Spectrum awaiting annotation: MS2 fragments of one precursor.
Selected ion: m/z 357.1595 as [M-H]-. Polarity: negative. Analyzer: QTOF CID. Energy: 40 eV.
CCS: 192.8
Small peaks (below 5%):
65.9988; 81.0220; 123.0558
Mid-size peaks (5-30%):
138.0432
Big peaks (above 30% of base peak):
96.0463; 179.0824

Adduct [M-H]- -> M = 357.1595 + 1.0073 = 358.1668 Da
We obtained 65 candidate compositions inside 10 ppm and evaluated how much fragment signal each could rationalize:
C16H19FN8O +0.5 ppm, 100%
C15H26N4O4S -2.0 ppm, 100%
C17H27ClN2O4 +2.3 ppm, 100%
C23H22N2O2 -3.8 ppm, 100%
Fragment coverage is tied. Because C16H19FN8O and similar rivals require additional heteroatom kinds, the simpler C23H22N2O2 is chosen (-3.8 ppm; RDBE 14).
Fragment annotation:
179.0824 C9H11N2O2-, loss of C14H10
138.0432 C6H6N2O2-, loss of C17H15
96.0463 C5H6NO-, loss of C18H15NO
81.0220 C4H3NO-, loss of C19H18NO
Hence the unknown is Cc1noc(C)c1C(=O)NCC1CC2c3ccccc3C1c1ccccc12, corresponding to C23H22N2O2.
